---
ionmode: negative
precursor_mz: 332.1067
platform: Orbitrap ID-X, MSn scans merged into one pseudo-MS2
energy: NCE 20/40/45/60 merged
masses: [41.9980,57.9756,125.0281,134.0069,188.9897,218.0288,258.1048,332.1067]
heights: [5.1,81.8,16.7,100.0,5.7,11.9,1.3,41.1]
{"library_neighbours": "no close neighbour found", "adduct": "[M-H]-", "candidate_formulas": "C19H15F4N (-0.3 ppm), C16H19N3O3S (-2.2 ppm), C8H21ClFN7O2S (-3.1 ppm), C10H24ClN3O5S (+4.4 ppm), C12H22ClF2NO5 (-4.4 ppm); 35 CHNOPSFCl formulas within 5 ppm", "formula": "C16H19N3O3S", "precursor_ion": "C16H18N3O3S-", "fragments": "134.0069 C7H4NS-; 41.9980 CNO-", "rdbe": "9", "smiles": "N1(C(=O)OC)CCC(CNC(=O)c2ccc3ncsc3c2)CC1"}
